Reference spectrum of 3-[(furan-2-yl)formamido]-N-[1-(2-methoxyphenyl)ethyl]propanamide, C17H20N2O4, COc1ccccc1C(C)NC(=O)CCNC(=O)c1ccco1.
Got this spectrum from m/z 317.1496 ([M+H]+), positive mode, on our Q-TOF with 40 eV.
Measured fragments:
77.039:62 79.055:100 95.013:104 103.055:92 105.071:583 120.058:58 124.040:83 135.081:999 166.051:37
